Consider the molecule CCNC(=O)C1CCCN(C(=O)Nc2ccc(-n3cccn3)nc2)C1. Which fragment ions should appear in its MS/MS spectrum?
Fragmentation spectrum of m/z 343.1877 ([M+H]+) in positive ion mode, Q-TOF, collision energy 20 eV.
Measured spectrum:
# below 5%
84.081 [C5H10N+] / 112.076 [C6H10NO+] / 155.118 [C8H15N2O+]
# 5-30%
183.113 [C9H15N2O2+] / 343.188 [C17H23N6O2+]
# above 30% of base peak
157.134 [C8H17N2O+] / 187.062 [C9H7N4O+]
CCS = 185.1
